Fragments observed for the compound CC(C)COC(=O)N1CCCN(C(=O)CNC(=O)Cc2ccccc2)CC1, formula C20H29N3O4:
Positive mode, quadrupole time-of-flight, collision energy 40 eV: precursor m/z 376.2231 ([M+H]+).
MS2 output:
S [30-100%] at m/z 101.108 127.087.
M [5-30%] at m/z 91.055 120.081 145.098 158.129 184.109 201.160.
Collision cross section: 186.6
